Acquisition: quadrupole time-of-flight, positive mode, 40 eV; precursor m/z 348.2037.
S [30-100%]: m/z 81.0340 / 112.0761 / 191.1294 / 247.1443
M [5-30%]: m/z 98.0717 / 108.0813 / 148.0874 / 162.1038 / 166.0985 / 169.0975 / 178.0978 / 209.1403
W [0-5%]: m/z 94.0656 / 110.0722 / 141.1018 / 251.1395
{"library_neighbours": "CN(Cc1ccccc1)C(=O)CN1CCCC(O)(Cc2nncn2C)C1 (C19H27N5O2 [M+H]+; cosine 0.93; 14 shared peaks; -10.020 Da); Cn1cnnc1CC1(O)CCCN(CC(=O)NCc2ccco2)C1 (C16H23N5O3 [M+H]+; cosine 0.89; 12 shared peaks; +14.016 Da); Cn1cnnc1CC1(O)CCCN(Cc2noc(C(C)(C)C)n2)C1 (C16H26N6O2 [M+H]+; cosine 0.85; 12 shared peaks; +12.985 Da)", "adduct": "[M+H]+", "neutral_mass": "347.1957", "formula": "C17H25N5O3", "fragments": "247.1443 C14H19N2O2+; 191.1294 C10H15N4+; 112.0761 C6H10NO+; 98.0717 C4H8N3+; 81.0340 C5H5O+", "smiles": "CN(Cc1ccco1)C(=O)CN1CCCC(O)(Cc2nncn2C)C1"}
